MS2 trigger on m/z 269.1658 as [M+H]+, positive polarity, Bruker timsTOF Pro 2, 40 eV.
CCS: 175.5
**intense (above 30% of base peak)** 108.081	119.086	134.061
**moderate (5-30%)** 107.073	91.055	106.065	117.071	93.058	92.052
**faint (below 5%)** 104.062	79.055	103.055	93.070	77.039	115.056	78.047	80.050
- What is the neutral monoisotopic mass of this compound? 268.1576
- Assign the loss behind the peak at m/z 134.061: C9H13N
- Are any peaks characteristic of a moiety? 91.055 = benzyl/tropylium
- Identify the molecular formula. C17H20N2O
- Note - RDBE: 9
- Write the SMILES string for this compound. CCc1ccc(CNC(=O)Cc2ccncc2C)cc1
